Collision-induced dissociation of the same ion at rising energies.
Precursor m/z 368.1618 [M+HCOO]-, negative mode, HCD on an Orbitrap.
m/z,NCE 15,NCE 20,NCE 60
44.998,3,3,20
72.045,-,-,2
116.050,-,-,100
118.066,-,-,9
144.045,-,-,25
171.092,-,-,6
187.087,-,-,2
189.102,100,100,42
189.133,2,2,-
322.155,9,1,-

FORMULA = C19H21N3O2
SMILES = CCNC(=O)C1Cc2ccccc2N1C(=O)NCc1ccccc1
